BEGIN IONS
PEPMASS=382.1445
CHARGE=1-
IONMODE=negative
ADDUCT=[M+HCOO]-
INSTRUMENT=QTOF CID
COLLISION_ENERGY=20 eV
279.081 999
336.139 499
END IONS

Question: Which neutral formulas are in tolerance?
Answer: C16H23N3O3S (+0.8 ppm), C11H24ClN7OS (+3.4 ppm), C9H17F6N7 (+4.0 ppm); 48 CHNOPSFCl formulas within 10 ppm
Question: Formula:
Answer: C16H23N3O3S
Question: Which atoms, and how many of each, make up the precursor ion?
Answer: C17H24N3O5S-
Question: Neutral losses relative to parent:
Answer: CH2O2 (formic acid from the adduct) to 336.139
Question: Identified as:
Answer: 1-{[3-(piperidine-1-sulfonyl)phenyl]methyl}-3-(prop-2-en-1-yl)urea
Question: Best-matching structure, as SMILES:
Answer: C=CCNC(=O)NCc1cccc(S(=O)(=O)N2CCCCC2)c1
